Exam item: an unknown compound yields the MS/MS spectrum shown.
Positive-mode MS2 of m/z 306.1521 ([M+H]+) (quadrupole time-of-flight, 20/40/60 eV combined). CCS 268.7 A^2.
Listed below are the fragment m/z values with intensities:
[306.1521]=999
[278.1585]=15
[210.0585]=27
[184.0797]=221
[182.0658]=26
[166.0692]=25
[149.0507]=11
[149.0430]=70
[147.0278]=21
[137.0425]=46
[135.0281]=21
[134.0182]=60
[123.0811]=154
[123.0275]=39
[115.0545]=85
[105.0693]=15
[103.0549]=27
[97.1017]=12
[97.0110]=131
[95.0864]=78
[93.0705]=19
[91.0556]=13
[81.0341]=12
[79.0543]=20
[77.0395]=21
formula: C17H23NO2S
smiles: O=C(C1C2CCCCC21)N1CC(CO)C(c2ccsc2)C1
name: [(3S,4R)-1-{bicyclo[4.1.0]heptane-7-carbonyl}-4-(thiophen-3-yl)pyrrolidin-3-yl]methanol
